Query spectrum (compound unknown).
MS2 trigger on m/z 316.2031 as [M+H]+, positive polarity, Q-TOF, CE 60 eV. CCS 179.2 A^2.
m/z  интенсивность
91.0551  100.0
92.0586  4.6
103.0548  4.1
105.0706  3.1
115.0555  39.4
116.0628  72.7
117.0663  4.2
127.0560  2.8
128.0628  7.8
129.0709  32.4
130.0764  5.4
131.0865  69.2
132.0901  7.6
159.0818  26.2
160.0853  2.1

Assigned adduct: [M+H]+. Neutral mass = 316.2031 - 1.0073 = 315.1958 Da.
Tolerance 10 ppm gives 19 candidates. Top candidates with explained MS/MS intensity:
C11H25N9S +1.5 ppm, 65%
C18H25N3O2 +3.6 ppm, 97%
C13H23F2N7 -7.9 ppm, 67%
C11H22FN9O +8.5 ppm, 68%
C23H25N -9.1 ppm, 86%
The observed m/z 159.0818 matches C11H11O+, which is contained in C18H25N3O2 and absent from C23H25N.
Fragment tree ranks C18H25N3O2 first (+3.6 ppm, RDBE 8).
Assign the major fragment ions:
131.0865 C10H11+, loss of C8H15N3O2
129.0709 C10H9+, loss of C8H17N3O2
116.0628 C9H8+, loss of C9H18N3O2
115.0555 C9H7+, loss of C9H19N3O2
91.0551 C7H7+, loss of C11H19N3O2; benzyl/tropylium
Putative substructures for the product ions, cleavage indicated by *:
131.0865 *c1ccc(C)c2c1CCC2
129.0709 *c1ccc(C)c2c1CCC2
116.0628 *c1ccc(*)c2c1CCC2
115.0555 *c1ccc(*)c2c1CCC2
The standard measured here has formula C18H25N3O2 and structure CNC(=O)NC1CCN(C(=O)c2ccc(C)c3c2CCC3)CC1.
